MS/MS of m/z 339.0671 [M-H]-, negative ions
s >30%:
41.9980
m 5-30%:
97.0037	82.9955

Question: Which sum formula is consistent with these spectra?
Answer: C15H12N6O2S
Question: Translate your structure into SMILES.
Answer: O=C(NCc1nc(-c2ccc3nnn(C)c3c2)no1)c1cccs1
Question: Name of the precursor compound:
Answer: N-{[3-(1-methyl-1H-1,2,3-benzotriazol-6-yl)-1,2,4-oxadiazol-5-yl]methyl}thiophene-2-carboxamide
Question: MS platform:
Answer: Orbitrap ID-X
Question: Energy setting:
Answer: 60% (normalized)
